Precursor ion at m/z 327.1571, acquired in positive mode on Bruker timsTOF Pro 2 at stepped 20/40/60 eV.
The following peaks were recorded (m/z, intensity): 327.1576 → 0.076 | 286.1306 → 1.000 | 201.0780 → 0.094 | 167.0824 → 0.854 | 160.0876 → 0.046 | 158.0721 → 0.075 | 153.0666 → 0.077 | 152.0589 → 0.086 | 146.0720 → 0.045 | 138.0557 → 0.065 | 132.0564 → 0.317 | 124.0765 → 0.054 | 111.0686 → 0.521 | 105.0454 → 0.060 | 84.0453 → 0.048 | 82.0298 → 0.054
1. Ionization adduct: [M+H]+
2. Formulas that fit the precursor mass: C13H19FN6O3 (-1.4 ppm), C16H18N6O2 (+2.1 ppm), C20H22O4 (-6.1 ppm), C16H20F6 (+8.9 ppm); 48 CHNOPSFCl formulas within 10 ppm
3. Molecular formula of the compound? C16H18N6O2
4. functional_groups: tertiary amine, nitrile, pyridine, morpholine
5. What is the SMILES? Cc1noc(C2COCCN2C2CN(c3ccncc3C#N)C2)n1
